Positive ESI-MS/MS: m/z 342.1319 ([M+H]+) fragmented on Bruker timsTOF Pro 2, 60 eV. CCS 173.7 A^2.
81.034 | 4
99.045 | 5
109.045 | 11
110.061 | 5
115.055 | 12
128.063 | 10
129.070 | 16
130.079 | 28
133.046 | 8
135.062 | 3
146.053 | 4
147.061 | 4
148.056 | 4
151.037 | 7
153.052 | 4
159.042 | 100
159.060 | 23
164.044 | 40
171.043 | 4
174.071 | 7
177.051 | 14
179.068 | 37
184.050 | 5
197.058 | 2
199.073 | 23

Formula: C17H18F3NO3
Fragments: 199.073 C11H10F3+; 159.060 C11H8F+; 159.042 C8H6F3+
Smiles: c1ccc(C2CCN(C(=O)C3(C(=O)O)CCC3)C2)c(C(F)(F)F)c1
Name: 1-{3-[2-(trifluoromethyl)phenyl]pyrrolidine-1-carbonyl}cyclobutane-1-carboxylic acid
